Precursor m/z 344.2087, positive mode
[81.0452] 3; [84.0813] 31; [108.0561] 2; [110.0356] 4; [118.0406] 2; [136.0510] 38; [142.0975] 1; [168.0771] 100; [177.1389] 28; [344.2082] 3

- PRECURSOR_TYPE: [M+H]+
- Empirical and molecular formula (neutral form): C18H25N5O2
- Main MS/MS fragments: 177.1389 C11H17N2+, 168.0771 C7H10N3O2+, 136.0510 C6H6N3O+, 110.0356 C4H4N3O+, 84.0813 C5H10N+
- Substructures: methoxy; aniline nitrogen; urea; benzene ring; piperidine; pyrazole
- Connectivity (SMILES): COCCn1ccc(NC(=O)N2CCCC(Nc3ccccc3)C2)n1
- Instrument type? Bruker timsTOF Pro 2
- Collision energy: stepped 20/40/60 eV
- CCS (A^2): 179.3
